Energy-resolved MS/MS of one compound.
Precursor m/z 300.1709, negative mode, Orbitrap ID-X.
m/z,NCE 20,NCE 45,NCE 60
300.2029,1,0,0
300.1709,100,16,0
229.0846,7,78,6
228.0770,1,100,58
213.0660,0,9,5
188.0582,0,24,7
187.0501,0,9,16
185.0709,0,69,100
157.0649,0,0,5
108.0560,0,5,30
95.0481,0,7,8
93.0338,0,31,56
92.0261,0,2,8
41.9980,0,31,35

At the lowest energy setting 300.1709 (C17H22N3O2-) is the base peak; at the highest, 185.0709 (C11H9N2O-) is.
ADDUCT	[M-H]-
FRAGMENTS	229.0846 C12H11N3O2-; 228.0770 C12H10N3O2-; 185.0709 C11H9N2O-; 108.0560 C5H6N3-; 93.0338 C6H5O-; 41.9980 CNO-
FORMULA	C17H23N3O2
SMILES	CCCCCOc1ccc(C(=O)Nc2cc(C)nn2C)cc1
NAME	N-(1,3-dimethyl-1H-pyrazol-5-yl)-4-(pentyloxy)benzamide
